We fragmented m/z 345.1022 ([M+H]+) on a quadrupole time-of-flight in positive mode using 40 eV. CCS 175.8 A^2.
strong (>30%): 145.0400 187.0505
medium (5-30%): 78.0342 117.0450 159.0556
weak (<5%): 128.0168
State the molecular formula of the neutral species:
C16H16N4O3S
Structure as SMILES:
CN(Cc1cc(OC)ns1)C(=O)c1c(-c2ccccn2)noc1C
Compound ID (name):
N-[(3-methoxy-1,2-thiazol-5-yl)methyl]-N,5-dimethyl-3-(pyridin-2-yl)-1,2-oxazole-4-carboxamide
